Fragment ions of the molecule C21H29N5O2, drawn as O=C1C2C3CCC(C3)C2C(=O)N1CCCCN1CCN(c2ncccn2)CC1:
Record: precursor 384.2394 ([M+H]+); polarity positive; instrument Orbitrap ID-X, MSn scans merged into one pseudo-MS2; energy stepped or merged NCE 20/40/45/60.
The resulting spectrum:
strong (>30%): 384.2391 166.0862 148.0868 122.0712 95.0603
medium (5-30%): 220.1332 178.0863 150.1025 120.0807 97.0396 96.0556 80.0494
